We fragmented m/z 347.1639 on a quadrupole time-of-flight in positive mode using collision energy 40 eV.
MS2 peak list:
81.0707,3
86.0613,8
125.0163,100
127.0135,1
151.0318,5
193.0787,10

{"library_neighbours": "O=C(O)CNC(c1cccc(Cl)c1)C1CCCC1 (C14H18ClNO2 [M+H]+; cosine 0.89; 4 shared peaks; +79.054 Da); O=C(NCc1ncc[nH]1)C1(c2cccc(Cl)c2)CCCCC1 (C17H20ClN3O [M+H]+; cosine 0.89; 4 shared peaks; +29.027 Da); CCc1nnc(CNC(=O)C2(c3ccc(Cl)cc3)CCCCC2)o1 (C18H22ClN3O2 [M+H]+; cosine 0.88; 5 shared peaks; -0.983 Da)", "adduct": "[M+H]+", "candidate_formulas": "C18H23ClN4O (+1.7 ppm), C13H28FO7P (+2.8 ppm), C13H23FN6O2S (-6.1 ppm), C19H18N6O (+7.0 ppm); 65 CHNOPSFCl formulas within 10 ppm", "formula": "C18H23ClN4O", "diagnostic_ions": "125.0163 = chlorobenzyl", "smiles": "CN(C(=O)CCn1cncn1)C(c1ccc(Cl)cc1)C1CCCC1", "name": "N-[(4-chlorophenyl)(cyclopentyl)methyl]-N-methyl-3-(1H-1,2,4-triazol-1-yl)propanamide"}
